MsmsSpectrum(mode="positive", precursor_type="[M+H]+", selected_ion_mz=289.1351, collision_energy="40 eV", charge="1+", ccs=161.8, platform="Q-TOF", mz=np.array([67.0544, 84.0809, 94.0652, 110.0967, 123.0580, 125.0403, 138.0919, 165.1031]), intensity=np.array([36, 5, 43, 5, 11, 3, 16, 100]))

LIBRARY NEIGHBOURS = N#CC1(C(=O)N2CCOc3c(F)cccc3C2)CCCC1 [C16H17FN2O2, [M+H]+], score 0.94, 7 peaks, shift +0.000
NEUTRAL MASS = 288.1274
CANDIDATE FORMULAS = C16H17FN2O2 (+1.4 ppm), C13H18F2N2O3 (-2.5 ppm), C11H17F5N2O (+6.0 ppm), C9H14F2N8O (+6.8 ppm), C12H23ClF2O3 (-8.9 ppm); 27 CHNOPSFCl formulas within 10 ppm
FORMULA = C16H17FN2O2
SMILES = N#CC1(C(=O)N2CCOc3cccc(F)c3C2)CCCC1
